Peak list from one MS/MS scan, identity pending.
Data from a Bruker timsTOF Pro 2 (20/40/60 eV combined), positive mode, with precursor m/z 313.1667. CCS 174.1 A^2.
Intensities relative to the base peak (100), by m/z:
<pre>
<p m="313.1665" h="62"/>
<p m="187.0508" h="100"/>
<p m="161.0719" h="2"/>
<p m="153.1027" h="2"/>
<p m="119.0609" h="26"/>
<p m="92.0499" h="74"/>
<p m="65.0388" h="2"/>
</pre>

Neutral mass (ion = [M+H]+): 313.1667 - 1.0073 = 312.1594 Da.
Considering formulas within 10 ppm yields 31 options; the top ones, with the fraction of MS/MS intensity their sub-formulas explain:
C10H20N10S +0.4 ppm, 100%
C17H20N4O2 +2.6 ppm, 100%
C12H21ClN8 +5.3 ppm, 100%
C10H17FN10O +7.5 ppm, 100%
C12H18F2N8 -9.1 ppm, 51%
On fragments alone C17H20N4O2 and C10H20N10S are a draw. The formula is C17H20N4O2 (+2.6 ppm, RDBE 10).
Explaining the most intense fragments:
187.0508 C10H7N2O2+, loss of C7H14N2
119.0609 C7H7N2+, loss of C10H14N2O2
92.0499 C6H6N+, loss of C11H15N3O2
Cleavage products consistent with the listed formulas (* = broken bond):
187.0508 *C(=O)c1cnc2cc(C)ccn2c1=O
Conclusion: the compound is Cc1ccn2c(=O)c(C(=O)N3C4CCNCC3CC4)cnc2c1, formula C17H20N4O2.
